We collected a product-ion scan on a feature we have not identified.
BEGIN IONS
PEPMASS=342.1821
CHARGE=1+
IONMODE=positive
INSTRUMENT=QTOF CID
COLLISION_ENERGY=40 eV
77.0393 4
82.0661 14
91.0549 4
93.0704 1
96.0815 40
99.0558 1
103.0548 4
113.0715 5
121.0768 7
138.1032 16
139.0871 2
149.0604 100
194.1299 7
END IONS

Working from [M+H]+: M = 342.1821 - 1.0073 = 341.1748 Da.
Even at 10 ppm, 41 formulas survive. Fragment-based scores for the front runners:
C12H23N9OS +0.6 ppm, 100%
C16H24FN3O4 -0.8 ppm, 100%
C19H23N3O3 +2.6 ppm, 100%
C14H24ClN7O +5.1 ppm, 100%
Parsimony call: C19H23N3O3 (+2.6 ppm, RDBE 10) beats C12H23N9OS, which covers the fragments equally but needs more heteroatom kinds.
Product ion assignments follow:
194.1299 C10H16N3O+, loss of C9H8O2
149.0604 C9H9O2+, loss of C10H15N3O
138.1032 C7H12N3+, loss of C12H12O3
121.0768 C7H9N2+, loss of C12H15NO3
96.0815 C6H10N+, loss of C13H14N2O3
The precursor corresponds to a C19H23N3O3 species with structure CCc1nnc(C23CCC2CCN3C(=O)c2cccc(CC)c2O)o1.
